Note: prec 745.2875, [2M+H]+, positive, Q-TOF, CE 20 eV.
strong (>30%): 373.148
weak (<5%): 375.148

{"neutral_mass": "372.1398", "formula": "C19H18F2N4O2", "precursor_ion": "C38H37F4N8O4+", "rdbe": "12"}
